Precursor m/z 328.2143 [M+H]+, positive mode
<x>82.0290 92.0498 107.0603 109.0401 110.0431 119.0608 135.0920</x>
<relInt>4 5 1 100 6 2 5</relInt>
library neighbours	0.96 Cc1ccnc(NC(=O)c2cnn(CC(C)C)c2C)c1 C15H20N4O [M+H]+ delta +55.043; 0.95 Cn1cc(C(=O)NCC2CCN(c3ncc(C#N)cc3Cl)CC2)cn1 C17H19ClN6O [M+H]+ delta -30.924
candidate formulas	C17H30ClN3O (-2.2 ppm), C18H25N5O (+3.4 ppm), C12H27F2N5O3 (-3.6 ppm); 15 CHNOPSFCl formulas within 10 ppm
formula	C18H25N5O
groups	amide, pyridine, pyrazole
name	1-cyclopentyl-N-{[3-(dimethylamino)pyridin-2-yl]methyl}-5-methyl-1H-pyrazole-4-carboxamide
smiles	Cc1c(C(=O)NCc2ncccc2N(C)C)cnn1C1CCCC1
instrument	Bruker timsTOF Pro 2
collision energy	60 eV
ccs	188.2
